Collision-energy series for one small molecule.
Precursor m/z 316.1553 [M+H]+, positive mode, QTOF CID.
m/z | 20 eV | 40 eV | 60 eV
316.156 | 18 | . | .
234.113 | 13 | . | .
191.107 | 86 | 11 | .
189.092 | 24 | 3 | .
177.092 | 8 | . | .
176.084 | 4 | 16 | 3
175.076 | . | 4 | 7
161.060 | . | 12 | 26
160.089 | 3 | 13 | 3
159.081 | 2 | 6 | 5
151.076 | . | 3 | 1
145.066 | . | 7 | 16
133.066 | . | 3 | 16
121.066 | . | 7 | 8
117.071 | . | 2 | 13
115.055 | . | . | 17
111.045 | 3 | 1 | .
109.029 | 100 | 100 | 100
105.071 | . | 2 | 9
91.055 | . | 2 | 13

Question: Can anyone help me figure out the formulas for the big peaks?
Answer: 234.113 C13H16NO3+, 191.107 C12H15O2+, 189.092 C12H13O2+, 176.084 C11H12O2+, 161.060 C10H9O2+, 160.089 C11H12O+, 145.066 C10H9O+, 133.066 C9H9O+
Question: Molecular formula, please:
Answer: C18H21NO4
Question: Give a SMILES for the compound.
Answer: COc1cc(CC2CN(C(=O)c3occc3C)C2)cc(OC)c1
